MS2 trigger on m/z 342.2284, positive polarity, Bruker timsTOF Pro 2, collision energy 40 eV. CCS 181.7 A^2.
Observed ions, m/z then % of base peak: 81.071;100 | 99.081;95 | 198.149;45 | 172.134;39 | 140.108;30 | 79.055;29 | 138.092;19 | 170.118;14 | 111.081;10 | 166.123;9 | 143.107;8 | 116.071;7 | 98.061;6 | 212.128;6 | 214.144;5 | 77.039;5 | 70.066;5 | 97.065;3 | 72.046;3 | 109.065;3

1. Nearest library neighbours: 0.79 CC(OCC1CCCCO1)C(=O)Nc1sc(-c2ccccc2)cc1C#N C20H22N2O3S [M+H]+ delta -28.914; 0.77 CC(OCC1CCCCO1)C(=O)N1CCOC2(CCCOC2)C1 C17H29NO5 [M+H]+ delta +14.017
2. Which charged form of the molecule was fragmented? [M+H]+
3. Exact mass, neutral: 341.2202
4. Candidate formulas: C18H31NO5 (+2.6 ppm), C16H33F2NO2S (+3.3 ppm), C11H28FN7O4 (+7.2 ppm), C15H33ClFN3O2 (-10.0 ppm); 20 CHNOPSFCl formulas within 10 ppm
5. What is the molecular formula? C18H31NO5
6. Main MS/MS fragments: 198.149 C11H20NO2+; 99.081 C6H11O+; 81.071 C6H9+
7. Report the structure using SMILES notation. COC1CCC2OCCN(C(=O)C(C)OCC3CCCCO3)C2C1
8. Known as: 1-(6-methoxy-octahydro-2H-1,4-benzoxazin-4-yl)-2-[(oxan-2-yl)methoxy]propan-1-one
